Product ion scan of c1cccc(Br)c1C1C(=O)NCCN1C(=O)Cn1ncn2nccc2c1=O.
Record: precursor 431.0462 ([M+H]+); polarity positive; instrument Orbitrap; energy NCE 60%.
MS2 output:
149.046:100 95.024:31 113.034:17 183.976:8 99.055:6 134.036:4 122.035:2
